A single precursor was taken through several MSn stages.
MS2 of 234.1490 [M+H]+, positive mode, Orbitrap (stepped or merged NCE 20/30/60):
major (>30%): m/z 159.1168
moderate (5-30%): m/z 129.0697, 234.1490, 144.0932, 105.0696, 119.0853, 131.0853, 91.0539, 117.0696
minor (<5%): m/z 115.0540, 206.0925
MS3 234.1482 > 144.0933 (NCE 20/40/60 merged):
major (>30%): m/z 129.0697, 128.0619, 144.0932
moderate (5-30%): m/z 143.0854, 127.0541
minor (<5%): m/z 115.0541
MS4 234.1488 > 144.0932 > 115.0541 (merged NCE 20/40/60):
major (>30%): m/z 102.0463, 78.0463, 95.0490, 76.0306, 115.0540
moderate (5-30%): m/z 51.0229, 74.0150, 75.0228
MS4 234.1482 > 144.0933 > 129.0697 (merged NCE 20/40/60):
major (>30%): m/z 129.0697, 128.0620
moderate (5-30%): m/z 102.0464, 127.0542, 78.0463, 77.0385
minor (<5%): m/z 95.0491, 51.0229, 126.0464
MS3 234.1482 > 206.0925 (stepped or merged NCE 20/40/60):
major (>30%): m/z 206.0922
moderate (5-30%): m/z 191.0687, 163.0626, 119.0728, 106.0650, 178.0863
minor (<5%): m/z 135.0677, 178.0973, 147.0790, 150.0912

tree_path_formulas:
C14H20NO2+ -(C3H8NO2)-> C11H12+ -(C2H5)-> C9H7+
C14H20NO2+ -(C3H8NO2)-> C11H12+ -(CH3)-> C10H9+
{"formula": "C14H19NO2", "smiles": "Cc1cccc(C2CCCN2CC(=O)O)c1C"}
